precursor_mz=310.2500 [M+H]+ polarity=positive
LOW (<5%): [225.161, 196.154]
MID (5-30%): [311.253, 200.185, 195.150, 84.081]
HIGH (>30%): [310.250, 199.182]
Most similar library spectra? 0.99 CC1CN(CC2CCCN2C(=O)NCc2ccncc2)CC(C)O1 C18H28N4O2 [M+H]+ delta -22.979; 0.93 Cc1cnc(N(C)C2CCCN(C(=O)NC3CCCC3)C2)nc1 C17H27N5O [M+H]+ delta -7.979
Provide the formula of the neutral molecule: C17H31N3O2
Which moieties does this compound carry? tertiary amine, urea, morpholine, pyrrolidine
Compound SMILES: CC1CN(CC2CCCN2C(=O)NCC2CCC2)CC(C)O1
Instrument: Bruker timsTOF Pro 2
CE: 20 eV
CCS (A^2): 180.8
